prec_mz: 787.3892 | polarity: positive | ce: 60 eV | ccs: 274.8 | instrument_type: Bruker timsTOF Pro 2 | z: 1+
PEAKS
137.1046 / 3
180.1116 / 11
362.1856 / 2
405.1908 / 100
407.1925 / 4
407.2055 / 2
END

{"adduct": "[2M+Na]+", "neutral_mass": "382.2005", "formula": "C21H26N4O3", "smiles": "NC(=O)NCC1CCCN(C(=O)NCc2ccccc2Oc2ccccc2)C1", "name": "3-[(carbamoylamino)methyl]-N-[(2-phenoxyphenyl)methyl]piperidine-1-carboxamide"}
